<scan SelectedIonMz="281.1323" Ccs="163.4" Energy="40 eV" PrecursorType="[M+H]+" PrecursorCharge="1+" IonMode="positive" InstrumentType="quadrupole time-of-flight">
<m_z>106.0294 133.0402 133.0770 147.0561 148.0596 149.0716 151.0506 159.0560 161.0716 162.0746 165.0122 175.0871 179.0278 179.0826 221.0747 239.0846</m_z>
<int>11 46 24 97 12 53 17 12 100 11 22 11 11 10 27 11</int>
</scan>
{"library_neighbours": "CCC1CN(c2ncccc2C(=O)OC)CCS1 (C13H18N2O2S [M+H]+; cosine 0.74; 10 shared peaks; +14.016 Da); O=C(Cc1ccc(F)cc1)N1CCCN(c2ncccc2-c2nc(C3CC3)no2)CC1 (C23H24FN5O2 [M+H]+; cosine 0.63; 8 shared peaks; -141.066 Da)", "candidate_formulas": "C14H20N2O2S (+1.7 ppm), C12H25O3PS (-4.2 ppm), C14H17FN2O3 (+9.6 ppm); 23 CHNOPSFCl formulas within 10 ppm", "formula": "C14H20N2O2S", "precursor_ion": "C14H21N2O2S+", "groups": "ester, thioether, pyridine", "name": "propan-2-yl 2-(1,4-thiazepan-4-yl)pyridine-3-carboxylate", "smiles": "CC(C)OC(=O)c1cccnc1N1CCCSCC1"}
